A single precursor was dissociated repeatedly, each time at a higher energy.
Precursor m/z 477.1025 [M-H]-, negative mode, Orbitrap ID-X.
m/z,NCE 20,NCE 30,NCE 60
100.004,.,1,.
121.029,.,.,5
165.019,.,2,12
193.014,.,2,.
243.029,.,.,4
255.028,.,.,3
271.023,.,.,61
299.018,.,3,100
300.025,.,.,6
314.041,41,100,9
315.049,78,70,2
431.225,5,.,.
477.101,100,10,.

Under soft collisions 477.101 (C22H21O12-) leads; under hard collisions 299.018 (C15H7O7-) leads.
Assign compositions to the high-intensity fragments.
315.049 C16H11O7-, 314.041 C16H10O7-, 299.018 C15H7O7-, 271.023 C14H7O6-
Formula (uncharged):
C22H22O12
Assign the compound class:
Phenylpropanoids and polyketides > Flavonoids > Flavonoid glycosides
Exam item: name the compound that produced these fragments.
Rhamnetin 3-O-
SMILES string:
COc1cc(O)c2c(=O)c(OC3OC(CO)C(O)C(O)C3O)c(-c3ccc(O)c(O)c3)oc2c1
